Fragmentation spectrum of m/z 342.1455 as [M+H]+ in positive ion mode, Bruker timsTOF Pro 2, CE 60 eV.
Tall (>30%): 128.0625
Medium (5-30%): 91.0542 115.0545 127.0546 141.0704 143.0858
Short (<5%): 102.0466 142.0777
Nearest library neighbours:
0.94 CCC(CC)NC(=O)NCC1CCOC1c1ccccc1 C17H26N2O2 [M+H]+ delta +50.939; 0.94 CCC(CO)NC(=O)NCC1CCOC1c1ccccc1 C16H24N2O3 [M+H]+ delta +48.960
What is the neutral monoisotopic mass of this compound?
341.1376
Formulas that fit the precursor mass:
C18H19N3O4 (+2.0 ppm), C17H24ClNO4 (-3.4 ppm), C12H20N7O3P (+5.0 ppm), C18H20ClN5 (-7.3 ppm); 55 CHNOPSFCl formulas within 10 ppm
Which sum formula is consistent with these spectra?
C18H19N3O4
What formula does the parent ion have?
C18H20N3O4+
Fragment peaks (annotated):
143.0858 C11H11+, 141.0704 C11H9+, 128.0625 C10H8+, 127.0546 C10H7+, 115.0545 C9H7+
In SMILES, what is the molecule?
CCN1C(=O)C(=O)N(CC(=O)N2CC=C(c3ccccc3)CC2)C1=O
